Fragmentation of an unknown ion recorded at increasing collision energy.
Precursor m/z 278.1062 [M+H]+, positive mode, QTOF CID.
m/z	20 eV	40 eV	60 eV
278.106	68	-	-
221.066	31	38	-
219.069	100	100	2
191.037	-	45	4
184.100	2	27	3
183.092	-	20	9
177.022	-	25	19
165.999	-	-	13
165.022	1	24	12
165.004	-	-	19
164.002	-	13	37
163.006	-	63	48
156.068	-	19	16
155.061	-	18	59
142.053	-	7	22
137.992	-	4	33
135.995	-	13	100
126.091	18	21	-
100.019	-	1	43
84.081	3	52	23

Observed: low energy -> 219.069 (C12H12ClN2+) base peak; high energy -> 135.995 (C7H3ClN+) base peak.
fragments	219.069 C12H12ClN2+, 191.037 C10H8ClN2+, 184.100 C12H12N2+, 183.092 C12H11N2+, 177.022 C9H6ClN2+, 165.022 C8H6ClN2+, 163.006 C8H4ClN2+, 156.068 C10H8N2+
formula	C14H16ClN3O
smiles	CC(=O)NC1CCCN(c2ccc(C#N)c(Cl)c2)C1
